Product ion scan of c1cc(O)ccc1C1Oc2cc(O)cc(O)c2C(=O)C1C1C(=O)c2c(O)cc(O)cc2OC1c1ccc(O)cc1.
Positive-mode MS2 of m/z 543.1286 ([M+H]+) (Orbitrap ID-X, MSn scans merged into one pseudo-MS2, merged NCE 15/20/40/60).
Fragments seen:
peak(417.0991, 4.3) | peak(231.0656, 2.7) | peak(153.0180, 100.0) | peak(97.0283, 3.9) | peak(83.0126, 2.3) | peak(69.0333, 15.1) | peak(68.9970, 11.1) | peak(67.0177, 7.5) | peak(55.0178, 4.1) | peak(43.0178, 2.3) | peak(41.0386, 8.6)
